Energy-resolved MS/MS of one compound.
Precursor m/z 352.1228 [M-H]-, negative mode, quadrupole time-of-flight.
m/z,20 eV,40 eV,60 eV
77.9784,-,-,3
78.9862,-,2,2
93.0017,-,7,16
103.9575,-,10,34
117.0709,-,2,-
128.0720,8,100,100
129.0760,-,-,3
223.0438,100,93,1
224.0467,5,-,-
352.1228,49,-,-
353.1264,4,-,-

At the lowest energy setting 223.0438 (C11H11O3S-) is the base peak; at the highest, 128.0720 (C6H10NO2-) is.
{"formula": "C17H23NO5S", "smiles": "S(=O)(=O)(CCCc1ccccc1)CC(=O)N1CCC(C)(C(=O)O)C1"}
